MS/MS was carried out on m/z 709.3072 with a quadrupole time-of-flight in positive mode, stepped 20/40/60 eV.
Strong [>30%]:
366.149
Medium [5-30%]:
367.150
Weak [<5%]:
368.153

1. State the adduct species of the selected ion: [2M+Na]+
2. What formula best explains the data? C20H22FNO3
